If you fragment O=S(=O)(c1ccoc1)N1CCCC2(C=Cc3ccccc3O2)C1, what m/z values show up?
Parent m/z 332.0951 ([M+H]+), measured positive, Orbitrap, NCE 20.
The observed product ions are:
m/e,rel_int,Ion
185.096,1000,C13H13O+
200.107,953,C13H14NO+
201.115,578,C13H15NO+
157.065,470,C11H9O+
208.077,438,
332.095,430,C17H18NO4S+
184.088,171,C13H12O+
173.096,126,C12H13O+
83.073,98,C5H9N+
158.072,97,C11H10O+
159.081,62,C11H11O+
171.081,62,C12H11O+
200.038,62,C8H10NO3S+
172.076,57,C11H10NO+
